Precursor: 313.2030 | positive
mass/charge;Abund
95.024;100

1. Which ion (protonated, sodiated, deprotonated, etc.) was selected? [M+H]+
2. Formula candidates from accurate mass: C18H24N4O (+2.3 ppm), C14H29FO6 (+2.9 ppm), C13H24F4N4 (+6.5 ppm); 20 CHNOPSFCl formulas within 10 ppm
3. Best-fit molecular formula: C18H24N4O
4. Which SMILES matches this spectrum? CN1CCN(C(=O)c2cnn(C(C)(C)C)c2)c2ccccc2C1
5. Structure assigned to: 1-(1-tert-butyl-1H-pyrazole-4-carbonyl)-4-methyl-2,3,4,5-tetrahydro-1H-1,4-benzodiazepine
6. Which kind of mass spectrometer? Bruker timsTOF Pro 2
7. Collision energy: 60 eV
8. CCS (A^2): 179.0
